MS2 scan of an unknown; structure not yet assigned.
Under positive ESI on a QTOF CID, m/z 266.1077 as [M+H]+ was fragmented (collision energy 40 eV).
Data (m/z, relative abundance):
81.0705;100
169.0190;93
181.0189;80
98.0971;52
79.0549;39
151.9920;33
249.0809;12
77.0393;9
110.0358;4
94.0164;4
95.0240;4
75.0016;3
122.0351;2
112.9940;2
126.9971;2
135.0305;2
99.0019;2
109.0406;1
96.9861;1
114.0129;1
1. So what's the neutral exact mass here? 265.0997
2. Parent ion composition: C11H16N5OS+
3. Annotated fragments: 249.0809 C11H13N4OS+, 181.0189 C6H5N4OS+, 169.0190 C5H5N4OS+, 151.9920 C5H2N3OS+, 98.0971 C6H12N+, 81.0705 C6H9+, 79.0549 C6H7+, 77.0393 C6H5+
4. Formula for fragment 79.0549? C6H7+
5. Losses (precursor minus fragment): H3N (ammonia) to 249.0809
6. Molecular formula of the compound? C11H15N5OS
7. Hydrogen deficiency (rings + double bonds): 7
8. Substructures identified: primary amine, aniline nitrogen
9. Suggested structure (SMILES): NC1CCC(CNc2nnc(-c3ccon3)s2)C1
